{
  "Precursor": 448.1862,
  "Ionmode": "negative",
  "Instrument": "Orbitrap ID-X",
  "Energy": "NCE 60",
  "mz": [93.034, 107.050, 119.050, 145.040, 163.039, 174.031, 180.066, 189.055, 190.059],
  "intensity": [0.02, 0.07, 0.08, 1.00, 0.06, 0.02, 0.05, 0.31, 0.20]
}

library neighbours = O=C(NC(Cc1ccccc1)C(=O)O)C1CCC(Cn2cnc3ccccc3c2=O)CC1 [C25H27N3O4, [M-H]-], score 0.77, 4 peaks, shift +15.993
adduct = [M-H]-
candidate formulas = C20H30ClF6NO (+3.3 ppm), C25H27N3O5 (-3.5 ppm), C18H27ClF3N7O (+3.8 ppm), C17H36FNO7S2 (+3.9 ppm); 86 CHNOPSFCl formulas within 5 ppm
formula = C25H27N3O5
fragments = 189.055 C11H9O3-; 163.039 C9H7O3-; 145.040 C8H5N2O-; 119.050 C8H7O-; 107.050 C7H7O-
smiles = O=C(NC(Cc1ccc(O)cc1)C(=O)O)C1CCC(Cn2cnc3ccccc3c2=O)CC1
